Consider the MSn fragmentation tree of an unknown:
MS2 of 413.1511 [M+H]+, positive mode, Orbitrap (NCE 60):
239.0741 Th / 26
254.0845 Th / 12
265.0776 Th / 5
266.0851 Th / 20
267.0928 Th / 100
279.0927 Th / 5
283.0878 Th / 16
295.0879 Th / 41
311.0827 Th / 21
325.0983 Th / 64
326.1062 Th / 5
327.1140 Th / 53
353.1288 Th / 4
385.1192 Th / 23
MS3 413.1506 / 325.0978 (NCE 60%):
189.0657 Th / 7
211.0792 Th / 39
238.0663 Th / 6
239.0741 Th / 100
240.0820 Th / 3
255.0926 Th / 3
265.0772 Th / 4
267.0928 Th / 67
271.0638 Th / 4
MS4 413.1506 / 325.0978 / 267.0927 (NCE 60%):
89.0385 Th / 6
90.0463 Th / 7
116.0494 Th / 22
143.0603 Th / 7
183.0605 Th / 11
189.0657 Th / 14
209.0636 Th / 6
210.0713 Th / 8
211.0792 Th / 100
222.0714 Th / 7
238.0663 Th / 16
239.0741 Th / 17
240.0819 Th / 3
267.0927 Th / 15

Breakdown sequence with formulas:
C22H22FN2O5+, minus C4H8O2 gives C18H14FN2O3+, minus C2H2O2 gives C16H12FN2O+
FORMULA	C22H21FN2O5
NAME	ETHYL 2-{[2-(4-FLUOROPHENYL)-6-(2-METHOXYACETAMIDO)QUINOLIN-4-YL]OXY}ACETATE
SMILES	CCOC(=O)COc1cc(-c2ccc(F)cc2)nc2ccc(NC(=O)COC)cc12
